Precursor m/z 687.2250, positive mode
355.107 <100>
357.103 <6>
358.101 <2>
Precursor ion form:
[2M+Na]+
Formula:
C15H19F3N2OS
Proposed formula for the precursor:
C30H38F6N4NaO2S2+
Ring/double-bond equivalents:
6
Instrument:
Bruker timsTOF Pro 2
Collision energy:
40 eV
Collision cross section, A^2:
254.4
